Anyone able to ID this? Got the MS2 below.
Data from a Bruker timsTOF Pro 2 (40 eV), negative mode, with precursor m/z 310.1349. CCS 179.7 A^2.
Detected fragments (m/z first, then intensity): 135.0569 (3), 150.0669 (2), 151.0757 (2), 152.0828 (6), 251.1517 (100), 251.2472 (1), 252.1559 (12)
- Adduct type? [M-H]-
- MolecularFormula: C13H21N5O2S
- SMILES: CCN(CC)C(=O)N1CCC(C(=O)Nc2nncs2)CC1
- Name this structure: N1,N1-diethyl-N4-(1,3,4-thiadiazol-2-yl)piperidine-1,4-dicarboxamide
